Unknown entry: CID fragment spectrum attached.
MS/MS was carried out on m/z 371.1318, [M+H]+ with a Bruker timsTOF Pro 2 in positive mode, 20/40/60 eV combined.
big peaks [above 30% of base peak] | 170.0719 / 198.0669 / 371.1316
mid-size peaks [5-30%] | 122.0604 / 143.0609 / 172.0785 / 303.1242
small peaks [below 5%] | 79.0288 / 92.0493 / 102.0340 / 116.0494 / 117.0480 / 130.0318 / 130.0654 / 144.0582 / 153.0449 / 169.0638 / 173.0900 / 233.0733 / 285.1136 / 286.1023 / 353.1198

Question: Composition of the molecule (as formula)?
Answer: C19H16F2N4O2
Question: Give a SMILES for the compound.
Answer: Cc1cc(NC(=O)c2cccc(Nc3ncccn3)c2)ccc1OC(F)F
